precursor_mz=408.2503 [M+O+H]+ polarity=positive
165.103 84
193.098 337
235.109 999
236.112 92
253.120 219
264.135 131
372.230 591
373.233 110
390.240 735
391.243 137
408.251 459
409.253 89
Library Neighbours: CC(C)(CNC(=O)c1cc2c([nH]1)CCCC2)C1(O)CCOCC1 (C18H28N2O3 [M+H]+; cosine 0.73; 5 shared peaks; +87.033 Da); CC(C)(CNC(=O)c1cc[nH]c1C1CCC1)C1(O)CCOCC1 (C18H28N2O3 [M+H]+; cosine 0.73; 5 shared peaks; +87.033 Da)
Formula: C21H33N3O4
Neutral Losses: H2O (water) to 390.240; H4O2 (two waters) to 372.230
Rdbe: 7
Smiles: COCCn1nc(C(=O)N2CCC(O)(C3CCC3)CC2)c2c1C(C)OC(C)C2
Instrument: Bruker timsTOF Pro 2
Collision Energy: 20/40/60 eV combined
Ccs: 202.4
